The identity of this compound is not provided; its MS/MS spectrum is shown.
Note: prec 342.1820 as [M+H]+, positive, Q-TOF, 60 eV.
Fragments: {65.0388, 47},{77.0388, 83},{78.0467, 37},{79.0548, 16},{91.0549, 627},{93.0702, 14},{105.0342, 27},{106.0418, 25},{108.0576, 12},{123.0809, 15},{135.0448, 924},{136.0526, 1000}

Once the [M+H]+ adduct is accounted for, M = 342.1820 - 1.0073 = 341.1747 Da.
Even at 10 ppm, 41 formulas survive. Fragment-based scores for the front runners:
C12H23N9OS +0.3 ppm, 100%
C16H24FN3O4 -1.1 ppm, 100%
C19H23N3O3 +2.3 ppm, 100%
Tie-break: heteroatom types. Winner C19H23N3O3 (+2.3 ppm, RDBE 10); runner-up C12H23N9OS needs more element kinds.
Product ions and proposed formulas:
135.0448 C8H7O2+, loss of C11H17N3O
91.0549 C7H7+, loss of C12H17N3O3; benzyl/tropylium
78.0467 C6H6+, loss of C13H18N3O3
77.0388 C6H5+, loss of C13H19N3O3; phenyl
65.0388 C5H5+, loss of C14H19N3O3
Substructure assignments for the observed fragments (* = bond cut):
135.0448 *c1cccc(OC)c1OC
65.0388 *C1C=CCC1
All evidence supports C19H23N3O3 with the connectivity COc1cccc(Cn2nccc2NC(=O)CC2C=CCC2)c1OC.
